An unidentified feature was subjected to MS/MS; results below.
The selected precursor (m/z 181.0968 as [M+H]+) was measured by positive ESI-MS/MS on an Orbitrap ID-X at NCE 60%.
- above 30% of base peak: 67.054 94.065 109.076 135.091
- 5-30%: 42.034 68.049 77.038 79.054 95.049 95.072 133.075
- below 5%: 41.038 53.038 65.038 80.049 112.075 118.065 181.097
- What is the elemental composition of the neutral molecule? C9H12N2O2
- Structure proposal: c1(C)nc2c([nH]1)CC(C(=O)O)CC2
